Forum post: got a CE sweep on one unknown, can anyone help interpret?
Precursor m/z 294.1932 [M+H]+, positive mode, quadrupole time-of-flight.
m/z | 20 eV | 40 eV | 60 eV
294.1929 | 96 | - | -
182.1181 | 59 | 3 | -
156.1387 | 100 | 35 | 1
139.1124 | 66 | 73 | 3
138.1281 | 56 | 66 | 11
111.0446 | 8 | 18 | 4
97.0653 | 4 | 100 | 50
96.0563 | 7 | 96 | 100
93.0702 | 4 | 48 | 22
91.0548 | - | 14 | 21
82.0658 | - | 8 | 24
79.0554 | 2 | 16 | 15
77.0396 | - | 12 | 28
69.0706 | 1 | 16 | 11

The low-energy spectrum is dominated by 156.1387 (C9H18NO+), the high-energy spectrum by 96.0563 (C4H6N3+).
1. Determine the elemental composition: C14H23N5O2
2. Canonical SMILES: Cn1ncc(CNC(=O)N2CC(C)(C)C2C2CCCO2)n1
